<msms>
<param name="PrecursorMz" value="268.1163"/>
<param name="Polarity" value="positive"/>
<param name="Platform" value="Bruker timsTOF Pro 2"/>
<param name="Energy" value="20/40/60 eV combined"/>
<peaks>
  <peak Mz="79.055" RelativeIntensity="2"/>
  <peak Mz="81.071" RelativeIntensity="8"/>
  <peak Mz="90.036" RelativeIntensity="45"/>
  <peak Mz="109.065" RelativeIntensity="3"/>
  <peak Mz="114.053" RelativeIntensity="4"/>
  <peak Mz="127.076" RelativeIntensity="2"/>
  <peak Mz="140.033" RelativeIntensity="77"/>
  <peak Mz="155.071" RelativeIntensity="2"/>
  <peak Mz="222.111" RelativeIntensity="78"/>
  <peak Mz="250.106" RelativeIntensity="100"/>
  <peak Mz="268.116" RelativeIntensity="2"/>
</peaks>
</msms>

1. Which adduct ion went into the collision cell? [M+H]+
2. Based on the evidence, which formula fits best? C11H16F3NO3
3. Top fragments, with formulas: 250.106 C11H15F3NO2+, 222.111 C10H15F3NO+, 140.033 C4H5F3NO+, 114.053 C3H7F3N+, 109.065 C7H9O+, 81.071 C6H9+
4. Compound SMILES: CN(CC(F)(F)F)C(=O)C1CCCC(C(=O)O)C1
5. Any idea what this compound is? 3-[methyl(2,2,2-trifluoroethyl)carbamoyl]cyclohexane-1-carboxylic acid
